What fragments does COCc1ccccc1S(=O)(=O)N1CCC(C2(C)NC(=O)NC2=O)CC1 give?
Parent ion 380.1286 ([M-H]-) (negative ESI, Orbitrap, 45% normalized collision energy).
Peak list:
mz[41.9982] = 60 "CNO-", mz[111.0196] = 32 "C4H3N2O2-", mz[112.0276] = 100 "C4H4N2O2-", mz[124.0761] = 7 "C7H10NO-", mz[178.0679] = 11, mz[185.0276] = 28 "C8H9O3S-", mz[196.1087] = 8 "C9H14N3O2-", mz[200.0385] = 44 "C8H10NO3S-", mz[309.1281] = 16 "C15H21N2O3S-", mz[380.1290] = 17 "C17H22N3O5S-"
